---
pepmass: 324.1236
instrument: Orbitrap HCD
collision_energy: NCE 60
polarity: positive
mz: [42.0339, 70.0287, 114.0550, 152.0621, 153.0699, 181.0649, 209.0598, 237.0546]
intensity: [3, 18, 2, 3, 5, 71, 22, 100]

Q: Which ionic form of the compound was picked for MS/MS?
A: [M+H]+
Q: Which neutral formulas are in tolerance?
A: C12H23ClN3O3P (-0.7 ppm), C19H17NO4 (+1.8 ppm), C20H13N5 (-2.4 ppm), C9H15F2N7O4 (+3.0 ppm); 23 CHNOPSFCl formulas within 5 ppm
Q: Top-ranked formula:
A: C19H17NO4
Q: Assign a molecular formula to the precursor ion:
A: C19H18NO4+
Q: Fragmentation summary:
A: 237.0546 C15H9O3+, 209.0598 C14H9O2+, 181.0649 C13H9O+, 70.0287 C3H4NO+
Q: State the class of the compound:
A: 2-arylbenzofuran flavonoids
Q: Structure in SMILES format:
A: O=C(c1c(-c2ccccc2)oc2ccc(O)cc12)N1CCOCC1
